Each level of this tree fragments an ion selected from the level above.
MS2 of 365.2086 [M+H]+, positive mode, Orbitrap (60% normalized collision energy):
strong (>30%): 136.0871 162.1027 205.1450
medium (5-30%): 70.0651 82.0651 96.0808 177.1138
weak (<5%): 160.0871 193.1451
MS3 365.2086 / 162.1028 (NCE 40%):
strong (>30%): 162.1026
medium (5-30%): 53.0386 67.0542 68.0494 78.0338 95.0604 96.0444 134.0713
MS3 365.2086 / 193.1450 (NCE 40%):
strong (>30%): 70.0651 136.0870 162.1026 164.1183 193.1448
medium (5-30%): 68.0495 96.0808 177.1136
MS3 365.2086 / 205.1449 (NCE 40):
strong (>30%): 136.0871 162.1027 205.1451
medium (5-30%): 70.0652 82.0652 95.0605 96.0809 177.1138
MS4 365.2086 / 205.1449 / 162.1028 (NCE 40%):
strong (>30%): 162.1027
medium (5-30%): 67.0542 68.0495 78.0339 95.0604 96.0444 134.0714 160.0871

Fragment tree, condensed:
C20H25N6O+, minus C11H13N3O gives C9H12N3+
C20H25N6O+, minus C10H8N2O gives C10H17N4+
C20H25N6O+, minus C9H8N2O gives C11H17N4+, minus C2H5N gives C9H12N3+
{"formula": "C20H24N6O", "smiles": "C(Cc1nc(-c2ccccc2)no1)N1CCCC(c2n[nH]c(C3CC3)n2)C1"}
